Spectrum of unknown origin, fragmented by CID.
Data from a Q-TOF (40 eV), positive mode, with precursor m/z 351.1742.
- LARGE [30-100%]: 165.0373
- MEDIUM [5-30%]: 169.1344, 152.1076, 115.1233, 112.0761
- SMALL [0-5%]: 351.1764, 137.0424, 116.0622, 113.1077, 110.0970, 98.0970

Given [M+H]+, one obtains M = 351.1742 - 1.0073 = 350.1669 Da.
Formula: C18H26N2O3S, +1.5 ppm, RDBE 7 (one of 52 candidates at 10 ppm).
Given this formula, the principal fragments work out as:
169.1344 C9H17N2O+, loss of C9H10O2S
165.0373 C9H9OS+, loss of C9H18N2O2
152.1076 C9H14NO+, loss of C9H13NO2S
137.0424 C8H9S+, loss of C10H18N2O3
116.0622 C9H8+, loss of C9H19N2O3S
115.1233 C6H15N2+, loss of C12H12O3S
112.0761 C6H10NO+, loss of C12H17NO2S
98.0970 C6H12N+, loss of C12H15NO3S
Matched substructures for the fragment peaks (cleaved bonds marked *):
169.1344 *CCC(=O)N1CC(C)NC(C)C1
116.0622 *c1ccc2c(c1)CCC2
115.1233 *N1CC(C)NC(C)C1
98.0970 *CC(C)NC(C)C*
Everything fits CC1CN(C(=O)CCS(=O)(=O)c2ccc3c(c2)CCC3)CC(C)N1, a C18H26N2O3S molecule.
